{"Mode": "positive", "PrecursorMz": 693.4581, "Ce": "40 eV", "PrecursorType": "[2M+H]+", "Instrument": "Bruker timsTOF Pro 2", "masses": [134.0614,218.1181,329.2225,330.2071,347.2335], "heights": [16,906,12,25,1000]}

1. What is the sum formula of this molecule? C20H30N2O3
2. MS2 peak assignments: 347.2335 C20H31N2O3+; 218.1181 C13H16NO2+
3. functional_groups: amide, alcohol, benzene ring
4. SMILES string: Cc1cc(C(=O)NCC(CO)C2CCC2)ccc1NC(=O)CC(C)C
5. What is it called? N-(2-cyclobutyl-3-hydroxypropyl)-3-methyl-4-(3-methylbutanamido)benzamide
